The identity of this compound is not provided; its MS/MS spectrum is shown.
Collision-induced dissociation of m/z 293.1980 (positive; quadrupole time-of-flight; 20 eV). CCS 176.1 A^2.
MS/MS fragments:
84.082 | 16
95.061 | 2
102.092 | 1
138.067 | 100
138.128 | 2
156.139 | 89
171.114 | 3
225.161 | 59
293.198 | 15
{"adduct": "[M+H]+", "formula": "C15H24N4O2", "smiles": "O=C(NCCn1cccn1)N1CCC(OCC2CC2)CC1"}
